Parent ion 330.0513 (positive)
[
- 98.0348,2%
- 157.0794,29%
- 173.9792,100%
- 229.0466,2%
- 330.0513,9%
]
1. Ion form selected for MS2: [M+H]+
2. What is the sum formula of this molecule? C11H15N5OS3
3. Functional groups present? amide, thioether, thiazole
4. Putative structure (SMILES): CC(C)(C)c1csc(NC(=O)CSc2nnc(N)s2)n1
5. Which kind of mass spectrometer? Orbitrap ID-X
6. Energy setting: NCE 20%
